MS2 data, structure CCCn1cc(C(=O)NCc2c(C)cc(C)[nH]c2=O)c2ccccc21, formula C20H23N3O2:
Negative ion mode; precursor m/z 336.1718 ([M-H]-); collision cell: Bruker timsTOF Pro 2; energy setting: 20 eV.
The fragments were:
**DOMINANT (> 30 %)** 201.1035 [C12H13N2O-]	336.1725 [C20H22N3O2-]
**INTERMEDIATE (5–30 %)** 122.0617 [C7H8NO-]	134.0615 [C8H8NO-]
